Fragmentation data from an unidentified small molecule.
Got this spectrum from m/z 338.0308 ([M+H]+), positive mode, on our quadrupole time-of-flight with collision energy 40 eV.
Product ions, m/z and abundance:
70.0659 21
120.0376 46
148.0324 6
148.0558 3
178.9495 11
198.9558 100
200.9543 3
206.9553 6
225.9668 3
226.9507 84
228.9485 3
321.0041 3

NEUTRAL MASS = 337.0226
PRECURSOR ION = C14H14BrFN3O+
FRAGMENTS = 198.9558 C8H5BrF+, 120.0376 C8H5F+, 70.0659 C4H8N+
FORMULA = C14H13BrFN3O
RDBE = 9
GROUPS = primary amine, benzene ring, aryl fluoride, aryl bromide
SMILES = NC1(c2noc(C=Cc3cc(Br)ccc3F)n2)CCC1
